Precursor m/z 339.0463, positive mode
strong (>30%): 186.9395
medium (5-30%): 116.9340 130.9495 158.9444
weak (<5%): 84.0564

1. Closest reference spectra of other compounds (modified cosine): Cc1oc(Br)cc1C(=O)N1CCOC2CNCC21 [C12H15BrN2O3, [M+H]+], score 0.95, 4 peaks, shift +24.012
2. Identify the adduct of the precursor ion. [M+H]+
3. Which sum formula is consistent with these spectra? C13H15BrN4O2
4. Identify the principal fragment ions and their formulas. 186.9395 C6H4BrO2+; 158.9444 C5H4BrO+; 130.9495 C4H4Br+; 116.9340 C3H2Br+; 84.0564 C3H6N3+
5. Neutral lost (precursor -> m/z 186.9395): C7H12N4
6. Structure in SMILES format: Cc1oc(Br)cc1C(=O)N1CCCC1c1nncn1C
7. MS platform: Bruker timsTOF Pro 2
8. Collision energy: 60 eV
9. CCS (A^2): 172.1
